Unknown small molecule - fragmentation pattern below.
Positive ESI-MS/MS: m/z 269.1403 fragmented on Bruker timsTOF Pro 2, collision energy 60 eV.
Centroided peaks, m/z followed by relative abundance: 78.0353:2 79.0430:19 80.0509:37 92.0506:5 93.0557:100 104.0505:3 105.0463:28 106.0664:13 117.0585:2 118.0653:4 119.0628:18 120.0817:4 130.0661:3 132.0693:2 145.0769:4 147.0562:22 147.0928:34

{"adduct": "[M+H]+", "formula": "C15H16N4O", "smiles": "Cc1cnc(C(=O)N2CCCC2c2ccncc2)cn1"}
